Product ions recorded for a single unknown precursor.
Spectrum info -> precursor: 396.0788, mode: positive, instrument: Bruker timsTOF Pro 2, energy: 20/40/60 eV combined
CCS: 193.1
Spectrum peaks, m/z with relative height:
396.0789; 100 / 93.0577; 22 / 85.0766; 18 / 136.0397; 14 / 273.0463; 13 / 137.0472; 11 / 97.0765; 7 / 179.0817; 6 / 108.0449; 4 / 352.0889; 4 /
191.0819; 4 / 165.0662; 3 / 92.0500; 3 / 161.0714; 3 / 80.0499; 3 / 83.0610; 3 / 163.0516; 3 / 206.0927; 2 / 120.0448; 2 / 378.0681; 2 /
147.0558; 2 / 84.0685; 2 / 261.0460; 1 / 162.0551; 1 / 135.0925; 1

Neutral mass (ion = [M+H]+): 396.0788 - 1.0073 = 395.0715 Da.
Mass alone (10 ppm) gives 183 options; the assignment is C17H18ClN3O4S, error +2.2 ppm, RDBE 10.
Main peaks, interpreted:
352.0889 C16H19ClN3O2S+, loss of carbon dioxide (CO2)
273.0463 C11H14ClN2O2S+, loss of C6H5NO2
191.0819 C10H11N2O2+, loss of C7H8ClNO2S
179.0817 C9H11N2O2+, loss of C8H8ClNO2S
136.0397 C7H6NO2+, loss of C10H13ClN2O2S
108.0449 C6H6NO+, loss of C11H13ClN2O3S
97.0765 C5H9N2+, loss of C12H10ClNO4S
93.0577 C6H7N+, loss of C11H12ClN2O4S
85.0766 C4H9N2+, loss of C13H10ClNO4S
Cleavage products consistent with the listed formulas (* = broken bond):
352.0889 *c1cccnc1CN1CCN(S(=O)(=O)c2cccc(Cl)c2)CC1
273.0463 *CN1CCN(S(=O)(=O)c2cccc(Cl)c2)CC1
136.0397 *Cc1ncccc1C(=O)O
108.0449 *C(=O)c1cccnc1*
This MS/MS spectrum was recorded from O=C(O)c1cccnc1CN1CCN(S(=O)(=O)c2cccc(Cl)c2)CC1, which has the formula C17H18ClN3O4S.
